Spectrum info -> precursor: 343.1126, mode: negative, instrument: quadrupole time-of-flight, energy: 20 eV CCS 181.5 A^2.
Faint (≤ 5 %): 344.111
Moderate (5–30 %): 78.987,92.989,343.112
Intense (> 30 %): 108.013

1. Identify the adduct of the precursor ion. [M-H]-
2. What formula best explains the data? C18H20N2O3S
3. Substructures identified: amide; sulfonamide; benzene ring
4. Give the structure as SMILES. CNS(=O)(=O)CC(=O)N1Cc2ccccc2C(c2ccccc2)C1
